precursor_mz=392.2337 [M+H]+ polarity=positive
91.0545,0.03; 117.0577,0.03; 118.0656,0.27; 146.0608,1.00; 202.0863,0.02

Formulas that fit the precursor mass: C24H29N3O2 (+1.1 ppm), C16H30F5N3O2 (+1.5 ppm), C12H32F2N7O3P (-2.1 ppm), C11H31F2N9O2S (-6.5 ppm), C19H27F2N7 (-8.1 ppm); 44 CHNOPSFCl formulas within 10 ppm
Composition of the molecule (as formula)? C24H29N3O2
Top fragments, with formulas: 146.0608 C9H8NO+, 118.0656 C8H8N+, 117.0577 C8H7N+
Detected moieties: amide; tertiary amine; benzene ring; piperazine
Output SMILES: CCC(=O)N1CCc2cc(C(=O)N3CCN(CCc4ccccc4)CC3)ccc21
Which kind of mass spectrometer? Bruker timsTOF Pro 2
Energy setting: 60 eV
Collision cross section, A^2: 207.8
